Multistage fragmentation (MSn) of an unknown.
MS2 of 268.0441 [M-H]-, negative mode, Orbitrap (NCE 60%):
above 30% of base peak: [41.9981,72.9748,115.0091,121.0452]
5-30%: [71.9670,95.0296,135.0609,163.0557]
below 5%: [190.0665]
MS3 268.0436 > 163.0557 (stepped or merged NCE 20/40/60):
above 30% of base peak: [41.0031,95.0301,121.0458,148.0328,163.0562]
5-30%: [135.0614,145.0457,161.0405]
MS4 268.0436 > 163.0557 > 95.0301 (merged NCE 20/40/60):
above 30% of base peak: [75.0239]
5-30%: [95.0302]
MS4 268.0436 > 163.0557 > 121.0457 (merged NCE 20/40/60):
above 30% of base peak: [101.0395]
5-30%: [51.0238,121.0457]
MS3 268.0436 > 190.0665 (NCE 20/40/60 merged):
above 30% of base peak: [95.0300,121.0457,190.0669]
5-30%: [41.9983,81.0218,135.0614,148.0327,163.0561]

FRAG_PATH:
C12H11FNO3S- -(C2H3NO2S)-> C10H8FO- -(C4H4O)-> C6H4F-
C12H11FNO3S- -(C2H3NO2S)-> C10H8FO- -(C2H2O)-> C8H6F-
C12H11FNO3S- -(CH2O2S)-> C11H9FNO-
{"formula": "C12H12FNO3S", "name": "6-(4-fluorobenzyl)-5-oxothiomorpholine-3-carboxylic acid", "smiles": "O=C(O)C1CSC(Cc2ccc(F)cc2)C(=O)N1"}
